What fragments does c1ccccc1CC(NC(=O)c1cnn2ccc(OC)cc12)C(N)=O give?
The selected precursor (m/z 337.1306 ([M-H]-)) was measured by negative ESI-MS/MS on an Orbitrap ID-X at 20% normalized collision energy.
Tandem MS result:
strong (>30%): 147.0557 [C8H7N2O-] 190.0616 [C9H8N3O2-]
medium (5-30%): 41.9980 [CNO-] 146.0605 [C9H8NO-] 337.1305 [C18H17N4O3-]
weak (<5%): 132.0322 [C7H4N2O-] 189.0667 [C10H9N2O2-]
